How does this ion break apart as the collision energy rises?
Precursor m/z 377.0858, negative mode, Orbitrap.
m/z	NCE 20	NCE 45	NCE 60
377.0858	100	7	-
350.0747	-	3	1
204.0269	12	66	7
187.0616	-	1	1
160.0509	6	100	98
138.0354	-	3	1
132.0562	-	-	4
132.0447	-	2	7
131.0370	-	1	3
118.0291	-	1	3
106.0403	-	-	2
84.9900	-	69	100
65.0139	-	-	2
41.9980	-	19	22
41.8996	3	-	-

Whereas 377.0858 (C17H12F3N4O3-) is the most intense fragment under gentle conditions, 84.9900 (CF3O-) prevails under harsh ones.
Adduct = [M-H]-
Formula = C17H13F3N4O3
Smiles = O=C(c1cccc(OC(F)(F)F)c1)N1CCc2nc3cc[nH]n3c(=O)c2C1
Name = 7-[3-(trifluoromethoxy)benzoyl]-5,6,7,8-tetrahydropyrazolo[1,5-a]pyrido[4,3-d]pyrimidin-9(1H)-one
